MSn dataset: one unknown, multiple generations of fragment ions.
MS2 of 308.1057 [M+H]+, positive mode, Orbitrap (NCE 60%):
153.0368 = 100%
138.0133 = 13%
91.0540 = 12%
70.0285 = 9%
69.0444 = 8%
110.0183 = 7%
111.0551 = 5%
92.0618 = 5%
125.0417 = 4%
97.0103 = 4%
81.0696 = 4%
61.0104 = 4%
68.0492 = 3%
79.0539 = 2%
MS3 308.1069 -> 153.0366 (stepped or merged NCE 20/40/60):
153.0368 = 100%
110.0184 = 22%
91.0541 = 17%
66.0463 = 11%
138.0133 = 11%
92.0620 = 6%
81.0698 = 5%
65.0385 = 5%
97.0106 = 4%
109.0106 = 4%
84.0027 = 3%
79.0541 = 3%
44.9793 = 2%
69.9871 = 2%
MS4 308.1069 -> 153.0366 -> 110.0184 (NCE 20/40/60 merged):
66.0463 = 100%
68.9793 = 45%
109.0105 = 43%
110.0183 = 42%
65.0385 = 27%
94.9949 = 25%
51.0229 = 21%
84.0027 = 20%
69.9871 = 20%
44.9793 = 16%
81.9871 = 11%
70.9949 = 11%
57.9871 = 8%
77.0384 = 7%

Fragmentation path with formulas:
C14H18N3O3S+ -(C6H9N3O2)-> C8H9OS+ -(C2H3O)-> C6H6S+
{"formula": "C14H17N3O3S", "smiles": "CCc1sc(C(=O)N2CCN3C(=O)NC(=O)C3C2)cc1C"}
